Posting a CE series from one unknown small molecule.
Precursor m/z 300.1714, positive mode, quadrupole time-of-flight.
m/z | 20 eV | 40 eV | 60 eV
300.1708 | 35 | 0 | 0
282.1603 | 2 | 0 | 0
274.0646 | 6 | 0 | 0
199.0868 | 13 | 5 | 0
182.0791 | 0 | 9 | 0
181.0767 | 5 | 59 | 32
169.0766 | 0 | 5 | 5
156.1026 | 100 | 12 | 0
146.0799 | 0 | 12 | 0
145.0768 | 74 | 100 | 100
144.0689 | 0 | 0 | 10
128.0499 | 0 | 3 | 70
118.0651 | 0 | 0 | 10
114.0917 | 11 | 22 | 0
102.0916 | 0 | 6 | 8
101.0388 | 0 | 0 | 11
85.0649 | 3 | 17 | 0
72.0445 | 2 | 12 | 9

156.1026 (C8H14NO2+) rules the low-energy spectrum, and 145.0768 (C9H9N2+) rules the high-energy one.
{"adduct": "[M+H]+", "formula": "C17H21N3O2", "smiles": "CC(C)(C)C(=O)NCCC(=O)Nc1cccc2cccnc12"}
